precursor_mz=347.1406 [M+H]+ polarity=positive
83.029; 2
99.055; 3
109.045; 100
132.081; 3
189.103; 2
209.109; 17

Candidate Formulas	C18H19FN2O4 (+1.3 ppm), C14H28Cl2O5 (+5.6 ppm), C17H22F3O2P (+6.9 ppm), C10H20F2N4O7 (+9.6 ppm), C15H20F6O2 (-9.9 ppm); 80 CHNOPSFCl formulas within 10 ppm
Formula	C18H19FN2O4
Fragments	209.109 C11H14FN2O+, 109.045 C7H6F+, 99.055 C4H7N2O+
Diagnostic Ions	109.045 = fluorobenzyl
Groups	urea, benzene ring, aryl fluoride
Smiles	CN(Cc1ccc(F)cc1)C(=O)NCCOc1ccc2c(c1)OCO2
Instrument	Bruker timsTOF Pro 2
Collision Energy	40 eV
Ccs	182.7
